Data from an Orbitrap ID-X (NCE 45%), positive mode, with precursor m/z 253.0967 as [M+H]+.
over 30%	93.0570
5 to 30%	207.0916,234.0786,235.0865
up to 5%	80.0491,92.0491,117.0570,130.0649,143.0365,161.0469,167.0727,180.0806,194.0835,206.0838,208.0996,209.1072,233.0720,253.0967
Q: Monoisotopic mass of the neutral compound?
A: 252.0899
Q: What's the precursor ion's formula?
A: C15H13N2O2+
Q: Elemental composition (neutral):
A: C15H12N2O2
Q: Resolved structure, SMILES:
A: O=C(O)c1cc2ccccc2n1Cc1ccncc1
